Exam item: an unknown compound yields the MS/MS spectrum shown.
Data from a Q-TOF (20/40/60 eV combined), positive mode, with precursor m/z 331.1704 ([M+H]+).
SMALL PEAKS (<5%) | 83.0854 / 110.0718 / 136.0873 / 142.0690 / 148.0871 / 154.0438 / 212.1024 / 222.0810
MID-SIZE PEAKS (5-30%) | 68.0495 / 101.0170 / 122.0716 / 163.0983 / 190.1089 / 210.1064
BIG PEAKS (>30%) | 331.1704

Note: [M+H]+ assumed; M = 331.1704 - 1.0073 = 330.1631 Da.
10 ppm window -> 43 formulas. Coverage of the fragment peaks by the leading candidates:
C16H22N6S +1.4 ppm, 99%
C13H23FN6OS -2.1 ppm, 99%
C15H27ClN4S -4.2 ppm, 85%
C13H26N6S2 -8.8 ppm, 85%
Result: C16H22N6S (+1.4 ppm, RDBE 9). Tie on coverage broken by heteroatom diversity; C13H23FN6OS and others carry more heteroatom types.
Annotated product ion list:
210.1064 C10H16N3S+, loss of C6H7N3
163.0983 C8H11N4+, loss of C8H12N2S
154.0438 C6H8N3S+, loss of C10H15N3
136.0873 C7H10N3+, loss of C9H13N3S
122.0716 C6H8N3+, loss of C10H15N3S
Possible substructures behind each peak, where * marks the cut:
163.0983 *N1CCn2c(nnc2C2CC2)C1
Result: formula C16H22N6S, SMILES C1CCC(c2nsc(N3CCn4c(nnc4C4CC4)C3)n2)CC1
